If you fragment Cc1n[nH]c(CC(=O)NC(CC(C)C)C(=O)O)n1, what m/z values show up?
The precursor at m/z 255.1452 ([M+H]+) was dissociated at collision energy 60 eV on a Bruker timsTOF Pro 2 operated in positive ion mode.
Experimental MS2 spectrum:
# M/Z	RelativeIntensity	annotation
86.097	6.0	C5H12N+
96.056	100.0	C4H6N3+
123.068	2.3	C5H7N4+
124.051	20.1	C5H6N3O+
